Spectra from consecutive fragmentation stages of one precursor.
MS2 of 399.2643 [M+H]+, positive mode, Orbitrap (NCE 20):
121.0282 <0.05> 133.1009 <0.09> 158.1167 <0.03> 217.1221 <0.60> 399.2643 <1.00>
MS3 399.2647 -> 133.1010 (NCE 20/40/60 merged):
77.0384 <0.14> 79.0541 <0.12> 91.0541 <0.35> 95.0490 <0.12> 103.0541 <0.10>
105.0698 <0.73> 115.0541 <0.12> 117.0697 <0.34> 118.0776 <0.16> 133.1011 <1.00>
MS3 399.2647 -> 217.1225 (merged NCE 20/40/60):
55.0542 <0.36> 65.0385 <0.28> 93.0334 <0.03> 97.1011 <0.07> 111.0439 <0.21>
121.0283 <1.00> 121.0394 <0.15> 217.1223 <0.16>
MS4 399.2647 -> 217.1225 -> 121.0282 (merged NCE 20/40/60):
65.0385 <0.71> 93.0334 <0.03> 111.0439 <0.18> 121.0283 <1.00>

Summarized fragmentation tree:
C24H35N2O3+ -(C14H22N2O3)-> C10H13+
C24H35N2O3+ -(C10H18N2O)-> C14H17O2+ -(C7H12)-> C7H5O2+
{"formula": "C24H34N2O3", "smiles": "O=C(c1ccc(OCC2CCCCC2)cc1)N1CC2(CCNCC2)C2COCC21"}
